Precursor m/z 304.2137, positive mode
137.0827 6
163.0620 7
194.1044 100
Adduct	[M+H]+
Neutral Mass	303.2059
Candidate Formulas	C16H25N5O (+1.7 ppm), C15H30ClN3O (-4.3 ppm), C13H29N5OS (-9.4 ppm); 8 CHNOPSFCl formulas within 10 ppm
Formula	C16H25N5O
Groups	nitrile, urea, pyrazole, long alkyl chain
Name	3-[1-(2-cyanoethyl)-1H-pyrazol-3-yl]-1-cyclooctyl-1-methylurea
Smiles	N#CCCn1ccc(NC(=O)N(C)C2CCCCCCC2)n1
Instrument	Bruker timsTOF Pro 2
Collision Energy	20 eV
Ccs	179.9
